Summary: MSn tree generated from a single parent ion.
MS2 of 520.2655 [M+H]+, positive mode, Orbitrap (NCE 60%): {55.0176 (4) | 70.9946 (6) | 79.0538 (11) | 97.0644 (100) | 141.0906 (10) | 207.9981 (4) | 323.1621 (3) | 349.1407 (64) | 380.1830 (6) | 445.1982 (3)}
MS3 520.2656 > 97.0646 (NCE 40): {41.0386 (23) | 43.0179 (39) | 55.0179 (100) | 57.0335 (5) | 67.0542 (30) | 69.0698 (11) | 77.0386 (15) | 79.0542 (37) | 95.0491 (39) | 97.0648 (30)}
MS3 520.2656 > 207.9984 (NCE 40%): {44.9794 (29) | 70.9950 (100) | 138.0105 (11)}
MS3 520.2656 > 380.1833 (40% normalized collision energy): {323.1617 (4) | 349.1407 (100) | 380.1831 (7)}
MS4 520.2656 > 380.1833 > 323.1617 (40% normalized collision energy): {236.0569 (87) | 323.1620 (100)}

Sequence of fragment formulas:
C27H34N7O4+ -(C21H25N7O3)-> C6H9O+
C27H34N7O4+ -(C8H12O2)-> C19H22N7O2+ -(C2H3NO)-> C17H19N6O+
Q: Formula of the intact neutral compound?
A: C27H33N7O4
Q: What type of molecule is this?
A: Benzenoids > Benzene and substituted derivatives > N-phenylureas
Q: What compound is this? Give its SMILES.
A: CNC(=O)Nc1ccc(-c2nc(N3CC4CCC(C3)O4)c3cnn(C4CCC5(CC4)OCCO5)c3n2)cc1
